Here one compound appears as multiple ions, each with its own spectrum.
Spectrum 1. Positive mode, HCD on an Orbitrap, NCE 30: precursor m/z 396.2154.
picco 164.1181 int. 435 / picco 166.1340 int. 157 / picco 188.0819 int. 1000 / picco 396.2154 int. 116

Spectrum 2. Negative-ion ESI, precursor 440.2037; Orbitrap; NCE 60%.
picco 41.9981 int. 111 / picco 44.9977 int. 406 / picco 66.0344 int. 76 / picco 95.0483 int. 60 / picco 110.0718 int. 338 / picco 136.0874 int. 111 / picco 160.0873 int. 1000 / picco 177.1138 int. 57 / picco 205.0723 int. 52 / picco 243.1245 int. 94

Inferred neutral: 395.2081 from 396.2154 as [M+H]+, 395.2055 from 440.2037 as [M+HCOO]-
formula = C20H25N7O2
fragments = from the [M+H]+ precursor, 188.0819 C10H10N3O+; 166.1340 C9H16N3+; 164.1181 C9H14N3+
smiles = Cc1cc(N2CCCC(NC(=O)c3cnc4c(cnn4C(C)C)c3)C2=O)n(C)n1
